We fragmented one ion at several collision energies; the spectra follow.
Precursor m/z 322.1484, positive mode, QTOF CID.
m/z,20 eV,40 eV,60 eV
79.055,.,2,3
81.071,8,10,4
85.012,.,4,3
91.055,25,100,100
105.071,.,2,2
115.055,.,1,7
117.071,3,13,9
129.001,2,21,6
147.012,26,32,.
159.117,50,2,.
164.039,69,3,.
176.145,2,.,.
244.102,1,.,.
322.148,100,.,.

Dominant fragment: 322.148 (C17H24NO3S+) at low energy, 91.055 (C7H7+) at high energy.
1. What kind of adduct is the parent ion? [M+H]+
2. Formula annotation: C17H23NO3S
3. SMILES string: C1CS(=O)(=O)CC1C(=O)NC1CCC(c2ccccc2)CC1
4. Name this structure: 1,1-dioxo-N-(4-phenylcyclohexyl)-1lambda6-thiolane-3-carboxamide
